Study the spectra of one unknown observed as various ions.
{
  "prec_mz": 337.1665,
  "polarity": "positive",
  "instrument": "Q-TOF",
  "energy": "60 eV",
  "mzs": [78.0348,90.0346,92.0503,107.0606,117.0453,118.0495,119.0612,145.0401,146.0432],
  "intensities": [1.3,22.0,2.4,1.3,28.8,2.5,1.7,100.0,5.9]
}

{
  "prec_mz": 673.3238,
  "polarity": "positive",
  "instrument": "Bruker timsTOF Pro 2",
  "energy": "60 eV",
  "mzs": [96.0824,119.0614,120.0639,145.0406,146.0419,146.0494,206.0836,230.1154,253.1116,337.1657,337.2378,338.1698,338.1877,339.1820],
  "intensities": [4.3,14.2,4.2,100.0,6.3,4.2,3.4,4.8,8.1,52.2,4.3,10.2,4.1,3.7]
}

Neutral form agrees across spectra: 336.1592 from 337.1665 as [M+H]+; 336.1583 from 673.3238 as [2M+H]+.
Top-ranked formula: C19H20N4O2
Annotate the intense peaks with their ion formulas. from the [2M+H]+ precursor, 337.1657 C19H21N4O2+; 146.0494 C8H6N2O+; 145.0406 C8H5N2O+; 119.0614 C7H7N2+
Suggested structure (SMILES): c1ccn2ncc(C(=O)Nc3ccc(NC(=O)CC(C)C)cc3)c2c1
Which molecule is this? N-[4-(3-methylbutanamido)phenyl]pyrazolo[1,5-a]pyridine-3-carboxamide
